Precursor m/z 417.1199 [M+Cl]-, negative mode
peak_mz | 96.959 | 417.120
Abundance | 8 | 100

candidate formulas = C19H21F3N2O3 (+0.2 ppm), C9H19F5N8O3 (+1.2 ppm), C12H21F3N8OS (-1.6 ppm), C15H31N2O3PS2 (-2.3 ppm), C17H26F3O4P (-4.1 ppm); 55 CHNOPSFCl formulas within 5 ppm
formula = C19H21F3N2O3
instrument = Orbitrap ID-X
collision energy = 15% (normalized)
